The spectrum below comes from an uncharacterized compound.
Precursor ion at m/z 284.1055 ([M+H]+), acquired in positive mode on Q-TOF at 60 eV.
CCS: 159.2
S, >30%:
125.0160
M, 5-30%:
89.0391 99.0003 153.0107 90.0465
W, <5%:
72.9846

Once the [M+H]+ adduct is accounted for, M = 284.1055 - 1.0073 = 283.0982 Da.
A 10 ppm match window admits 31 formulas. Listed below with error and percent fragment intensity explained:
C14H18ClNO3 +2.5 ppm, 100%
C12H17N3O3S -3.0 ppm, 100%
C13H18NO4P +3.1 ppm, 100%
C12H15ClFN5 -6.3 ppm, 100%
Tied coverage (C14H18ClNO3 / C12H17N3O3S). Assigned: C14H18ClNO3 | +2.5 ppm | RDBE 6
Annotated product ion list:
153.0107 C8H6ClO+, loss of C6H13NO2
125.0160 C7H6Cl+, loss of C7H13NO3; chlorobenzyl
90.0465 C7H6+, loss of C7H13ClNO3
89.0391 C7H5+, loss of C7H14ClNO3
Fragment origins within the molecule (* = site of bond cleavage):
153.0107 *C(=O)c1cccc(C)c1Cl
125.0160 *c1cccc(C)c1Cl
90.0465 *c1cccc(C)c1*
89.0391 *c1cccc(C)c1*
Formula C14H18ClNO3 - structure C(=O)(c1cccc(C)c1Cl)N(CCC(=O)O)C(C)C.
